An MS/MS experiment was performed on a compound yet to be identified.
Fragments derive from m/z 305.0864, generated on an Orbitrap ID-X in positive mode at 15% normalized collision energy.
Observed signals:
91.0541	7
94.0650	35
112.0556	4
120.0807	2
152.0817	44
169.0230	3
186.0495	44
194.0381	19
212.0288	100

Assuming [M+H]+, what neutral mass results? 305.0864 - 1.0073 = 304.0791 Da.
Candidates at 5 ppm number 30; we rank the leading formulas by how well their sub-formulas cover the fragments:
C14H13FN4OS -0.9 ppm, 100%
C6H15ClF2N8S -1.9 ppm, 100%
C11H14F2N4O2S -4.7 ppm, 100%
C11H11F3N4O3 +2.6 ppm, 99%
C8H13ClN8O3 -2.6 ppm, 91%
Candidates C14H13FN4OS and C6H15ClF2N8S share identical fragment coverage; final call C14H13FN4OS (-0.9 ppm, RDBE 10).
My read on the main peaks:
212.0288 C8H7FN3OS+, loss of C6H7N
194.0381 C8H8N3OS+, loss of C6H6FN
186.0495 C7H9FN3S+, loss of C7H5NO
152.0817 C7H10N3O+, loss of C7H4FNS
94.0650 C6H8N+, loss of C8H6FN3OS
Fragmentation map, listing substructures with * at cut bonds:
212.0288 *C(=O)NNC(=S)Nc1ccc(F)cc1
194.0381 *C(=S)NNC(=O)Nc1ccccc1
186.0495 *NNC(=S)Nc1ccc(F)cc1
152.0817 *NNC(=O)Nc1ccccc1
Record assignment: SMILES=N(NC(=O)Nc1ccccc1)C(=S)Nc1ccc(F)cc1; formula=C14H13FN4OS
